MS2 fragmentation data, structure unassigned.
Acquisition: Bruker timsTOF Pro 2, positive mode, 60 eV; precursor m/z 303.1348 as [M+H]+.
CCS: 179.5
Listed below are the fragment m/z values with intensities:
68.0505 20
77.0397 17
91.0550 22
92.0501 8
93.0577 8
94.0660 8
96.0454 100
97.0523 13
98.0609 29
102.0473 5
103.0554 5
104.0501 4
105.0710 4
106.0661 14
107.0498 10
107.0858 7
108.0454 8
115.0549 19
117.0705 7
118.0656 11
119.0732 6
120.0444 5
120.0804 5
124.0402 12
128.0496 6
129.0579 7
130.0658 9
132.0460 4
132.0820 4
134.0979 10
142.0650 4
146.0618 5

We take [M+H]+, so the intact neutral weighs 303.1348 - 1.0073 = 302.1275 Da.
Formula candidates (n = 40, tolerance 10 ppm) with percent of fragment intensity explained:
C9H18N8O2S +0.6 ppm, 100%
C16H18N2O4 +2.9 ppm, 100%
C9H15FN8O3 +8.0 ppm, 99%
Coverage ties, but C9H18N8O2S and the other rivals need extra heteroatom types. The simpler C16H18N2O4 is right (+2.9 ppm; RDBE 9).
Key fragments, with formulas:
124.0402 C6H6NO2+, loss of C10H13NO2
118.0656 C8H8N+, loss of C8H11NO4
115.0549 C9H7+, loss of C7H12N2O4
98.0609 C5H8NO+, loss of C11H11NO3
96.0454 C5H6NO+, loss of C11H13NO3
77.0397 C6H5+, loss of C10H14N2O4; phenyl
68.0505 C4H6N+, loss of C12H13NO4
Compound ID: 2-[4-(2,4-dimethyl-1,3-oxazole-5-amido)phenyl]-2-methylpropanoic acid; molecular formula C16H18N2O4; SMILES Cc1nc(C)c(C(=O)Nc2ccc(C(C)(C)C(=O)O)cc2)o1
